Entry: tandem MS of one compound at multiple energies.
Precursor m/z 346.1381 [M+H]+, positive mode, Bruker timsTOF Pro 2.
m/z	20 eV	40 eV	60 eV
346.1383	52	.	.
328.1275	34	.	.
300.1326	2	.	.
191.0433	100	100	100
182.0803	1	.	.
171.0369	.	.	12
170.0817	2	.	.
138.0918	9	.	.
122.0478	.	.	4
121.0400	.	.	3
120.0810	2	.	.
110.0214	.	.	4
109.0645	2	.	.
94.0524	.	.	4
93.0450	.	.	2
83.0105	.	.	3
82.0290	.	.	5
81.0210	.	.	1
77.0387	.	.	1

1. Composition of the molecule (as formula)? C15H18F3N3O3
2. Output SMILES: OC(=O)C1CC12CCN(C(=O)c1cn(CC(F)(F)F)nc1C)CC2
